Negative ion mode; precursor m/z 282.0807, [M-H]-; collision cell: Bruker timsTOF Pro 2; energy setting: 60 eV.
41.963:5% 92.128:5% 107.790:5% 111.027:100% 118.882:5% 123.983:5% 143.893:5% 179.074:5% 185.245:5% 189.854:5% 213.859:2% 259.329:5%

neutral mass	283.0878
formula	C13H17NO4S
rdbe	6
smiles	C1(CC(=O)O)CN(C(=O)c2cc(C)sc2C)CCO1
